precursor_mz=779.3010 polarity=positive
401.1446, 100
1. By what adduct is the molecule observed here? [2M+Na]+
2. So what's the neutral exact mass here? 378.1555
3. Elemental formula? C20H21F3N2O2
4. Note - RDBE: 10
5. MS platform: Bruker timsTOF Pro 2
6. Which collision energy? 40 eV
7. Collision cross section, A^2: 253.5
